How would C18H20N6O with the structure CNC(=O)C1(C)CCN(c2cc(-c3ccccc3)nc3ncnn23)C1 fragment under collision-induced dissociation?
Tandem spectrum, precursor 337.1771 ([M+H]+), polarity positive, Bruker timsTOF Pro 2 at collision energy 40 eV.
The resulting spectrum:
masses = { 83.0494,126.0920,128.0502,171.0672,195.1038,212.0940,224.0935,236.1191,251.1293,266.1395,278.1409,294.1360,337.1775 };
heights = { 2,3,2,3,3,12,62,4,2,4,31,25,100 };
ann = ["C5H7O+","C7H12NO+","","","","C11H10N5+","C12H10N5+","","","C15H16N5+","C16H16N5+","C16H16N5O+","C18H21N6O+"]
CCS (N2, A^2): 184.4
